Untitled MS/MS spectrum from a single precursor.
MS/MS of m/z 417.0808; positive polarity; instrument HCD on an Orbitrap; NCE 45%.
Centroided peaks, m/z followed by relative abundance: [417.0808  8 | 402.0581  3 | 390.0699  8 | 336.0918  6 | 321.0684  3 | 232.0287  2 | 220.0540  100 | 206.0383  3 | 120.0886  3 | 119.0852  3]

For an [M+H]+ ion, the uncharged species has mass 417.0808 - 1.0073 = 416.0735 Da.
5 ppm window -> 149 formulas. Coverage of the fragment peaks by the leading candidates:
C11H13ClF4N8O3 0.0 ppm, 100%
C14H17FN6O4S2 -0.4 ppm, 100%
C10H13F4N8O4P +0.4 ppm, 100%
C17H16N6O3S2 +2.4 ppm, 98%
Fragment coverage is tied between C17H16N6O3S2 and C11H13ClF4N8O3; the assignment is C17H16N6O3S2 (+2.4 ppm, RDBE 13).
Formulas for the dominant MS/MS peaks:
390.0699 C16H16N5O3S2+, loss of hydrogen cyanide (CHN)
336.0918 C17H14N5OS+, loss of H3NO2S
321.0684 C16H11N5OS+, loss of CH6NO2S
206.0383 C9H8N3OS+, loss of C8H9N3O2S
Structural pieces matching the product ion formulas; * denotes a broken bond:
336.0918 *c1ccc(Nc2ncc3c(n2)N(C)c2ccsc2C(=O)N3C)cc1
Compound: XMU-MP-1. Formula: C17H16N6O3S2. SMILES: c12nc(Nc3ccc(S(N)(=O)=O)cc3)ncc1N(C)C(=O)c1sccc1N2C.
Which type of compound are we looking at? Amines
